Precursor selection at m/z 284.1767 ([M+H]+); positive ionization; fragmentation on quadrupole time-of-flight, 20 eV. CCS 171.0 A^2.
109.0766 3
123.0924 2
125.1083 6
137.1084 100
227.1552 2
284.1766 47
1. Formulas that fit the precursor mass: C7H22FN9S (-3.1 ppm), C17H21N3O (+3.4 ppm), C11H23F2N3O3 (-4.7 ppm), C12H21F4N3 (+8.0 ppm); 14 CHNOPSFCl formulas within 10 ppm
2. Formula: C17H21N3O
3. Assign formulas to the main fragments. 137.1084 C8H13N2+, 125.1083 C7H13N2+
4. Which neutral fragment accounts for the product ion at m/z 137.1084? C9H9NO
5. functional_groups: amide, benzene ring, pyrazole
6. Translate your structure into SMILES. CCn1nc(C)c(CNC(=O)C2Cc3ccccc32)c1C
7. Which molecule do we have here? N-[(1-ethyl-3,5-dimethyl-1H-pyrazol-4-yl)methyl]bicyclo[4.2.0]octa-1,3,5-triene-7-carboxamide
